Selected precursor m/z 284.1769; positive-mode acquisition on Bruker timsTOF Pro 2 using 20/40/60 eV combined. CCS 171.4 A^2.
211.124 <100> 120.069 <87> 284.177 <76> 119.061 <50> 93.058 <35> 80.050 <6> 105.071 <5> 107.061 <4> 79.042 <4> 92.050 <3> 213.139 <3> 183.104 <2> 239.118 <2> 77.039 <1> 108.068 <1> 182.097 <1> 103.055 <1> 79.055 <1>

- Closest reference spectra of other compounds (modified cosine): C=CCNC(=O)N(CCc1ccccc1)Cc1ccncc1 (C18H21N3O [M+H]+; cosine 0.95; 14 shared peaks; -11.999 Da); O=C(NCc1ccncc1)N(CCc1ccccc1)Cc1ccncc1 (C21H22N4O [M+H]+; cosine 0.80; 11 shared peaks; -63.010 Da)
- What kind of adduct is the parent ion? [M+H]+
- Formula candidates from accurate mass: C7H22FN9S (-2.4 ppm), C17H21N3O (+4.1 ppm), C13H27ClFNO2 (-6.4 ppm), C14H25N3OS (-7.8 ppm); 14 CHNOPSFCl formulas within 10 ppm
- Give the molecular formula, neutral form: C17H21N3O
- How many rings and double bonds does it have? 9
- Detected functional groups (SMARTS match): urea; benzene ring; pyridine
- Assigned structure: CCNC(=O)N(CCc1ccccc1)Cc1ccncc1
- Give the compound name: 3-ethyl-1-(2-phenylethyl)-1-[(pyridin-4-yl)methyl]urea
